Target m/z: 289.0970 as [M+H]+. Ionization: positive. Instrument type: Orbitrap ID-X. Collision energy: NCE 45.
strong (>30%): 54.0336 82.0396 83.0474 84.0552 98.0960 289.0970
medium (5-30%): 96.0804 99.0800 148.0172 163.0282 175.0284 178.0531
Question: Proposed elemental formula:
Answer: C10H16N4O4S
Question: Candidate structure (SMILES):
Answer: Cn1nncc1S(=O)(=O)N1CCC(C)(C)C1C(=O)O
